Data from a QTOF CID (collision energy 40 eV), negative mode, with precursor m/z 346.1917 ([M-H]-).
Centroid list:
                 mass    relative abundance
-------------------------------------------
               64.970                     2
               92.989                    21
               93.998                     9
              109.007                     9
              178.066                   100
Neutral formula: C14H29N5O3S. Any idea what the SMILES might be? CNS(=O)(=O)N1CCN(C(=O)NCCN2CCC(C)CC2)CC1. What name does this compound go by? N-[2-(4-methylpiperidin-1-yl)ethyl]-4-(methylsulfamoyl)piperazine-1-carboxamide.
